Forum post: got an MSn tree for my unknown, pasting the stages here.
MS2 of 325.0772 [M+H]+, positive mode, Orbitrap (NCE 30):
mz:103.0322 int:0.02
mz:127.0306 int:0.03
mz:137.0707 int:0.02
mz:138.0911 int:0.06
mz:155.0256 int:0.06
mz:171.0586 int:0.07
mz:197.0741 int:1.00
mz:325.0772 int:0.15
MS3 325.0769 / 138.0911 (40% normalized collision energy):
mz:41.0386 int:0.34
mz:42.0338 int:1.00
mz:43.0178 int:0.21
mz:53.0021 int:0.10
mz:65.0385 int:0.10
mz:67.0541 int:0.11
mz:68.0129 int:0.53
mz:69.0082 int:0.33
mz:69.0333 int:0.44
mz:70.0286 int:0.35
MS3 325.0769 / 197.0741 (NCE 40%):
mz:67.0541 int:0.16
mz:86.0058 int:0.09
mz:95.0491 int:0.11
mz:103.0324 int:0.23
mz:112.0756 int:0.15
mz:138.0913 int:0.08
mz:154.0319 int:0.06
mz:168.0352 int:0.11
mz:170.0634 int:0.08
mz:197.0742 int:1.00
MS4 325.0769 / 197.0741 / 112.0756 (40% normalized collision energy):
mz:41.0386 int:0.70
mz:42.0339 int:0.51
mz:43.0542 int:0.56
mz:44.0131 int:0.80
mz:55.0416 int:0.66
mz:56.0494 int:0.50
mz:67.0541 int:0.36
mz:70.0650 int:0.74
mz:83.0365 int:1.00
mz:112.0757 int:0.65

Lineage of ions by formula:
C15H18ClN2O2S+, minus C6H5ClO gives C9H13N2OS+
Formula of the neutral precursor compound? C15H17ClN2O2S. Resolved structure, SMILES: CCCc1cc(=O)nc(SCCOc2ccc(Cl)cc2)[nH]1.
